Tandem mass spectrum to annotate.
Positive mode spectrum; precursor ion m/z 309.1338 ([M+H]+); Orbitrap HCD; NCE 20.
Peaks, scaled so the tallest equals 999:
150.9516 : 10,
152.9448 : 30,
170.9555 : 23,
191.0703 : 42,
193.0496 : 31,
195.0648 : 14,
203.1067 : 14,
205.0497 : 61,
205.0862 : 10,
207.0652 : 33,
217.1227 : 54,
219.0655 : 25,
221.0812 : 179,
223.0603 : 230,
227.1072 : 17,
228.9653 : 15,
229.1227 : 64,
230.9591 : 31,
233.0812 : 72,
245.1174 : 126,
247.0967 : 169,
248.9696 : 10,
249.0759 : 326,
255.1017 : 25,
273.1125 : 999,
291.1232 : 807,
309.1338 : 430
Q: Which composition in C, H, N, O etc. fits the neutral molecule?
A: C16H20O6
Q: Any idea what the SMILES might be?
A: COc1cc(OC)c2c(=O)oc(CC(O)CC(C)O)cc2c1
